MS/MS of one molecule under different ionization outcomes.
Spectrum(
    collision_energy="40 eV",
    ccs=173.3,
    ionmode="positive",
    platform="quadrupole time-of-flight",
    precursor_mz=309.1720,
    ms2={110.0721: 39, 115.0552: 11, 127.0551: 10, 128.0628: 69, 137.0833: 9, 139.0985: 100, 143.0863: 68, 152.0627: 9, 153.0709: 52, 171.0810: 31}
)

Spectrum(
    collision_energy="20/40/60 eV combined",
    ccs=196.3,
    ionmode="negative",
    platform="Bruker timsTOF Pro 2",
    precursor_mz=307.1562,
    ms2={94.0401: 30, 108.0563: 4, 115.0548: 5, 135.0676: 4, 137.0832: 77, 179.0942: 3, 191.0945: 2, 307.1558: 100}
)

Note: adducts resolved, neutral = 308.1647 from 309.1720 as [M+H]+, 308.1635 from 307.1562 as [M-H]-.
- What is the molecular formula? C18H20N4O
- Major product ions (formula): from the [M+H]+ precursor, 153.0709 C12H9+; 143.0863 C11H11+; 139.0985 C6H11N4+; 128.0628 C10H8+; 110.0721 C5H8N3+
- Write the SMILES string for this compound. c12ccccc1C1(CC2)CC1C(=O)N1CCC(c2nnc[nH]2)C1
- Compound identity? 3-[1-({2',3'-dihydrospiro[cyclopropane-1,1'-inden]-3-yl}carbonyl)pyrrolidin-3-yl]-4H-1,2,4-triazole
